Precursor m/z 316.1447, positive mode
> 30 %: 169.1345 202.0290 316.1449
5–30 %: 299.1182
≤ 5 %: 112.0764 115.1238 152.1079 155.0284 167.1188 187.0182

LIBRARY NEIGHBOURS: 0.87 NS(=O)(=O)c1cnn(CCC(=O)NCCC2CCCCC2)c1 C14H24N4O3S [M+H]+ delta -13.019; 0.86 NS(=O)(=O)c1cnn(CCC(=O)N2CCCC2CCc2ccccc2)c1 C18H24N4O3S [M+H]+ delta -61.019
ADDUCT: [M+H]+
CANDIDATE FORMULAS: C20H17N3O (+0.8 ppm), C12H21N5O3S (+2.9 ppm), C9H19F2N5O5 (+6.3 ppm), C14H22ClN3O3 (+7.8 ppm), C9H25N5O3S2 (-7.8 ppm); 35 CHNOPSFCl formulas within 10 ppm
FORMULA: C12H21N5O3S
PRECURSOR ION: C12H22N5O3S+
FRAGMENTS: 299.1182 C12H19N4O3S+, 202.0290 C6H8N3O3S+, 169.1345 C9H17N2O+, 152.1079 C9H14NO+, 112.0764 C6H10NO+
SMILES: CC1CN(C(=O)CCn2cc(S(N)(=O)=O)cn2)CC(C)N1
INSTRUMENT: Bruker timsTOF Pro 2
COLLISION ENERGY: 20 eV
CCS: 162.1
